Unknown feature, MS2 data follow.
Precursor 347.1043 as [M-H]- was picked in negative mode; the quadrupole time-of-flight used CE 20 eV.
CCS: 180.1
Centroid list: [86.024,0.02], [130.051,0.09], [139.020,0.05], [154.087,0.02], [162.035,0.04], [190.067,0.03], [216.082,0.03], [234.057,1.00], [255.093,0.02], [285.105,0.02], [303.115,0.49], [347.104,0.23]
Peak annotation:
303.115 C16H16FN2O3-; 130.051 C5H8NO3-
Give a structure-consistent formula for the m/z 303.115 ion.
C16H16FN2O3-
Which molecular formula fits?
C17H17FN2O5
Unsaturation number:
10
Structural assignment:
O=C(O)C1COCCN1C(=O)CCc1ncc(-c2ccc(F)cc2)o1
